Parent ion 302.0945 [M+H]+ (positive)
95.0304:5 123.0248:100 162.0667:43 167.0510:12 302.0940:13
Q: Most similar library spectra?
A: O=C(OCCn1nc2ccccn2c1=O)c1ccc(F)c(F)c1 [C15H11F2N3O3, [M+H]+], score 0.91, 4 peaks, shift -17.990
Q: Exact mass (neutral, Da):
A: 301.0863
Q: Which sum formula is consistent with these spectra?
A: C15H12FN3O3
Q: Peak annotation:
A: 167.0510 C9H8FO2+, 162.0667 C8H8N3O+, 123.0248 C7H4FO+
Q: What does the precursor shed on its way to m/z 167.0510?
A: C6H5N3O
Q: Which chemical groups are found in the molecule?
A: ester, benzene ring, pyridine, aryl fluoride
Q: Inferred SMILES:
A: O=C(OCCn1nc2ccccn2c1=O)c1cccc(F)c1
Q: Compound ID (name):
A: 2-{3-oxo-2H,3H-[1,2,4]triazolo[4,3-a]pyridin-2-yl}ethyl 3-fluorobenzoate
Q: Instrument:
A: Bruker timsTOF Pro 2
Q: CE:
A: 20 eV
Q: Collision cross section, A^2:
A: 167.5
